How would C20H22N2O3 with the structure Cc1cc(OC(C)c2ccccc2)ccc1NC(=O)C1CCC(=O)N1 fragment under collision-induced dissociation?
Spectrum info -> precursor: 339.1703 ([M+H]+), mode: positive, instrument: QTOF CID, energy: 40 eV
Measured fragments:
- 77.039 | 8
- 79.055 | 7
- 84.045 | 20
- 103.054 | 6
- 105.070 | 100
- 124.076 | 25
- 223.119 | 2
CCS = 191.3
